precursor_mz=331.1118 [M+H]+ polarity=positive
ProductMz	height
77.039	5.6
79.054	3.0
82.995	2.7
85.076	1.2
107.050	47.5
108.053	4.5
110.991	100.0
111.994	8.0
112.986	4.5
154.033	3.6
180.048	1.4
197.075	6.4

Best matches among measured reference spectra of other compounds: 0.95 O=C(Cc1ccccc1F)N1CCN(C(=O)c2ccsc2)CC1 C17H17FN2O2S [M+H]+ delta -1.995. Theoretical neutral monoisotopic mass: 330.1038. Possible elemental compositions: C17H18N2O3S (+2.2 ppm), C15H20F2N2S2 (+2.8 ppm), C17H18F4S (-6.1 ppm), C17H21ClF2S (+7.5 ppm), C10H19FN2O9 (-8.9 ppm); 74 CHNOPSFCl formulas within 10 ppm. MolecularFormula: C17H18N2O3S. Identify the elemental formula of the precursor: C17H19N2O3S+. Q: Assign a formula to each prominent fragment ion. 197.075 C9H13N2OS+, 154.033 C7H8NOS+, 110.991 C5H3OS+, 107.050 C7H7O+, 77.039 C6H5+. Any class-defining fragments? 77.039 = phenyl. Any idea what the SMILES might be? O=C(Cc1ccccc1O)N1CCN(C(=O)c2ccsc2)CC1. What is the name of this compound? 2-(2-hydroxyphenyl)-1-[4-(thiophene-3-carbonyl)piperazin-1-yl]ethan-1-one. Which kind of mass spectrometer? Bruker timsTOF Pro 2. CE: 40 eV. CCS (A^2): 178.3.
